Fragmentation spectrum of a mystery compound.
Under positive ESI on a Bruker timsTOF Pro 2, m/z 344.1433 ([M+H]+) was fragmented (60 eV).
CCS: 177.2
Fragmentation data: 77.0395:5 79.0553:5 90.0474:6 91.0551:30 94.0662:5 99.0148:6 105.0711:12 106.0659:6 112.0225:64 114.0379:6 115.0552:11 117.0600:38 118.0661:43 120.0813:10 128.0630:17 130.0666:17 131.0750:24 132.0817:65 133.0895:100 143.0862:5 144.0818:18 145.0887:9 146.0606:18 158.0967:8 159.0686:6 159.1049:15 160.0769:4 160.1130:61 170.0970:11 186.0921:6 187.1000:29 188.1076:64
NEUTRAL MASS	343.1354
PRECURSOR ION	C18H22N3O2S+
FORMULA	C18H21N3O2S
GROUPS	amide; lactam; benzene ring; thiazole
NAME	2-ethyl-N-{[3-(2-oxopiperidin-1-yl)phenyl]methyl}-1,3-thiazole-5-carboxamide
SMILES	CCc1ncc(C(=O)NCc2cccc(N3CCCCC3=O)c2)s1
